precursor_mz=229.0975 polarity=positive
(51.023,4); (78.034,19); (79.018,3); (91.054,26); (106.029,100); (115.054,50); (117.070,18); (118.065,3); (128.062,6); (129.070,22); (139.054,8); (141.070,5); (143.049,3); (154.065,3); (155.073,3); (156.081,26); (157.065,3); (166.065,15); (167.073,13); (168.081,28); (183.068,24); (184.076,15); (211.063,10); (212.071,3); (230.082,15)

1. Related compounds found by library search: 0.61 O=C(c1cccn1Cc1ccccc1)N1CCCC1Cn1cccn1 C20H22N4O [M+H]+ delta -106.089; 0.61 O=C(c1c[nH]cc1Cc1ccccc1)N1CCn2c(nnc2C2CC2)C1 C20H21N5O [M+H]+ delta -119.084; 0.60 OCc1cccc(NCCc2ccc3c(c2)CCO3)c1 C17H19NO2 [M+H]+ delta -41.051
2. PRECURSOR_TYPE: [M+H]+
3. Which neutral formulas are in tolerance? C5H14ClFN6O (+0.3 ppm), C13H12N2O2 (+1.5 ppm), C8H15F3N2S (-2.5 ppm), C7H18Cl2N4 (-2.8 ppm); 7 CHNOPSFCl formulas within 5 ppm
4. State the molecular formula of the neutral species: C13H12N2O2
5. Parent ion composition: C13H13N2O2+
6. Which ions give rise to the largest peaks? 168.081 C12H10N+; 106.029 C6H4NO+; 91.054 C7H7+
7. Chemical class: Pyridinecarboxylic acids and derivatives
8. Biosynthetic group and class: Alkaloids; Nicotinic acid alkaloids
9. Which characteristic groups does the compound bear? amide; benzene ring; pyridine
10. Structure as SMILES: NC(=O)c1c[nH]c(Cc2ccccc2)cc1=O
11. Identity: Aspernigrin A
12. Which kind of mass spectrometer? Orbitrap ID-X
13. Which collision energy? NCE 60
